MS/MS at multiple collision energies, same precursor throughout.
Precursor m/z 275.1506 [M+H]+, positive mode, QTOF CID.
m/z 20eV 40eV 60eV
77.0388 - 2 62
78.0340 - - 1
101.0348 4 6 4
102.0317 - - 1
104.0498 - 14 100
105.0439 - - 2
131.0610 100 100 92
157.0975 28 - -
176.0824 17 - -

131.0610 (C8H7N2+) dominates at low energy and 104.0498 (C7H6N+) at high energy.
Question: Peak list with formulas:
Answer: 176.0824 C9H10N3O+; 157.0975 C7H13N2O2+; 131.0610 C8H7N2+; 104.0498 C7H6N+; 77.0388 C6H5+
Question: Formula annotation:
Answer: C14H18N4O2
Question: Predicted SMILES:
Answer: CC(C)CNC(=O)NC(=O)CNc1ccccc1C#N
